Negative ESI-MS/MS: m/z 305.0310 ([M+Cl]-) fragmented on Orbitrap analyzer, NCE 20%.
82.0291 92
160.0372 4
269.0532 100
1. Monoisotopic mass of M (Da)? 270.0616
2. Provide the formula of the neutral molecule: C12H9F3N2O2
3. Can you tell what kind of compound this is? Benzene and substituted derivatives / Anilides
4. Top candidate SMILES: Cc1oncc1C(=O)Nc1ccc(C(F)(F)F)cc1
5. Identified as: leflunomide
